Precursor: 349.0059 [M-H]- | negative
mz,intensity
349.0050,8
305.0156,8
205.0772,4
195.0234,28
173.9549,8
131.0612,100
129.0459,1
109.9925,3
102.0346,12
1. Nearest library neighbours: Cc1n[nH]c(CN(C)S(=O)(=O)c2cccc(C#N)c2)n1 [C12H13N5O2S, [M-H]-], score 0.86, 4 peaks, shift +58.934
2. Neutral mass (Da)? 350.0128
3. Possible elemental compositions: C15H11ClN2O4S (+1.1 ppm), C15H8ClFN2O5 (+7.4 ppm), C16H9F3N2S2 (-7.9 ppm); 144 CHNOPSFCl formulas within 10 ppm
4. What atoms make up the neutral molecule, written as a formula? C15H11ClN2O4S
5. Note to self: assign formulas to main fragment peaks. 195.0234 C8H7N2O2S-, 131.0612 C8H7N2-, 102.0346 C7H4N-
6. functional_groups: carboxylic acid; aniline nitrogen; nitrile; sulfonamide; benzene ring; aryl chloride
7. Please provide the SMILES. CN(c1cccc(C#N)c1)S(=O)(=O)c1cc(C(=O)O)ccc1Cl
8. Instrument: Bruker timsTOF Pro 2
9. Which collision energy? 20/40/60 eV combined
10. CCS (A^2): 249.5
